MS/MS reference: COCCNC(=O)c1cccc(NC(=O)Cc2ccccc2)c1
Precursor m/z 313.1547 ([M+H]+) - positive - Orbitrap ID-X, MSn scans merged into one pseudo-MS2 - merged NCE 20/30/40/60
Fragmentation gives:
m/z 65.0385 (int. 13)  91.0541 (int. 88)  92.0494 (int. 8)  110.0599 (int. 3)  120.0442 (int. 2)  139.0541 (int. 4)  164.0619 (int. 3)  165.0698 (int. 19)  166.0650 (int. 3)  167.0729 (int. 7)  180.0807 (int. 5)  181.0885 (int. 4)  182.0964 (int. 17)  184.0756 (int. 11)  210.0914 (int. 2)  237.1022 (int. 2)  238.0862 (int. 100)  281.1285 (int. 26)  313.1545 (int. 11)
